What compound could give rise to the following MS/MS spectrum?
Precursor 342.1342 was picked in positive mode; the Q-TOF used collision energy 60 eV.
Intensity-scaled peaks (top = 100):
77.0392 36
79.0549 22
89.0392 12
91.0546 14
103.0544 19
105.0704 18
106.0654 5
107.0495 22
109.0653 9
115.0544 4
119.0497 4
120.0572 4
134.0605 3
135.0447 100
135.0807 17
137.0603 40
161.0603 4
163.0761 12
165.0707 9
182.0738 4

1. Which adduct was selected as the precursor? [M+H]+
2. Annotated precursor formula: C19H20NO5+
3. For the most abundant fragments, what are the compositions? 137.0603 C8H9O2+, 135.0447 C8H7O2+, 77.0392 C6H5+
4. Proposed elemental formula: C19H19NO5
5. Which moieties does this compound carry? carboxylic acid; amide; methoxy; benzene ring
6. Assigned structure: O=C(O)c1cccc(CNC(=O)C2COc3cc(OC)ccc3C2)c1
